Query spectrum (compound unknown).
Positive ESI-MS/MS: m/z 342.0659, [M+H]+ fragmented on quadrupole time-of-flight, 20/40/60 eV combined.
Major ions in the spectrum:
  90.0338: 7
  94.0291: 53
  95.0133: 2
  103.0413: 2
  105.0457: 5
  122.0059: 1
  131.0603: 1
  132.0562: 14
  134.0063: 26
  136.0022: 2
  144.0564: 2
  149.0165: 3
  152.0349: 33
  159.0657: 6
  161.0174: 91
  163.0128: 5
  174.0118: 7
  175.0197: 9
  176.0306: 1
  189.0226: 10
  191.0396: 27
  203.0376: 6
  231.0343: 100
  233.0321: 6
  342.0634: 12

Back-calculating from [M+H]+, 342.0659 - 1.0073 yields a neutral mass of 341.0586 Da.
formula_candidates=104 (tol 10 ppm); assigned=C15H11N5O3S; error=+1.1 ppm; rdbe=13
Product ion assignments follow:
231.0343 C10H7N4OS+, loss of C5H5NO2
191.0396 C8H7N4S+, loss of C7H5NO3
189.0226 C8H5N4S+, loss of C7H7NO3
152.0349 C7H6NO3+, loss of C8H6N4S
94.0291 C5H4NO+, loss of C10H8N4O2S
Conclusion: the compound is O=C(CSc1n[nH]c2nc3ccccc3n12)NC(=O)c1ccco1, formula C15H11N5O3S.
